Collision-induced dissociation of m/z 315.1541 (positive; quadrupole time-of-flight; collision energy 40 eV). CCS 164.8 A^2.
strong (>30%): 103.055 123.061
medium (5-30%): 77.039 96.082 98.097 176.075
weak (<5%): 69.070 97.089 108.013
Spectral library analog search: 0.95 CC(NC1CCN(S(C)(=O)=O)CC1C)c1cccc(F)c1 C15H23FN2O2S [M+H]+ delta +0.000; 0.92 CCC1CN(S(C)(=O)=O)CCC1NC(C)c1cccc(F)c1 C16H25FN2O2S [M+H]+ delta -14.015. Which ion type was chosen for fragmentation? [M+H]+. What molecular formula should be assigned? C15H23FN2O2S. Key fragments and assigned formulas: 176.075 C7H14NO2S+, 123.061 C8H8F+, 98.097 C6H12N+, 96.082 C6H10N+, 77.039 C6H5+. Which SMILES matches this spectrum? CC(NC1CCN(S(C)(=O)=O)CC1C)c1ccccc1F. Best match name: N-[1-(2-fluorophenyl)ethyl]-1-methanesulfonyl-3-methylpiperidin-4-amine.
